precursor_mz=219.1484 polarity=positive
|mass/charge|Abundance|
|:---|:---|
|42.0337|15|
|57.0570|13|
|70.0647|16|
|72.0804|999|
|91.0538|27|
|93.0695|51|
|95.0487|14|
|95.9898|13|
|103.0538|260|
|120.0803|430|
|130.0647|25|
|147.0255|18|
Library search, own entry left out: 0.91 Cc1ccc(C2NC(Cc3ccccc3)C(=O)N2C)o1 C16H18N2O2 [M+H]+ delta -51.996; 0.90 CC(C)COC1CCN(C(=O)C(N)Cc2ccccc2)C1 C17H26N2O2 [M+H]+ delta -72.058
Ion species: [M+H]+
Which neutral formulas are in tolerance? C6H15FN8 (+3.5 ppm), C13H18N2O (-3.6 ppm)
What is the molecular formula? C13H18N2O
Precursor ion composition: C13H19N2O+
Label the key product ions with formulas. 120.0803 C8H10N+; 103.0538 C8H7+; 72.0804 C4H10N+
What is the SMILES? CN1C(=O)C(Cc2ccccc2)NC1(C)C
Best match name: (5R)-(+)-2,2,3-Trimethyl-5-benzyl-4-imidazolidinone
Instrument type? Orbitrap ID-X
Collision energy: NCE 60%
